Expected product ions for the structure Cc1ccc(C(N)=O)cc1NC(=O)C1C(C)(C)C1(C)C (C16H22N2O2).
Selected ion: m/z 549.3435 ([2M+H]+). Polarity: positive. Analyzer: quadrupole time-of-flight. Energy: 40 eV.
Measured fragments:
{moz:125.096; int:17 / moz:151.087; int:11 / moz:258.148; int:100 / moz:275.175; int:70}
